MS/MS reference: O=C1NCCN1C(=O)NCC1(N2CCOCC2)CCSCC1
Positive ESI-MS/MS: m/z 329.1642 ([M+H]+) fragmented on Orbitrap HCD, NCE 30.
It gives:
• 79.0539 — 4
• 88.0755 — 58 = C4H10NO+
• 113.0417 — 100 = C6H9S+
• 130.0606 — 4 = C4H8N3O2+
• 156.0479 — 3 = C7H10NOS+
• 242.0958 — 40 = C10H16N3O2S+
• 329.1639 — 15 = C14H25N4O3S+
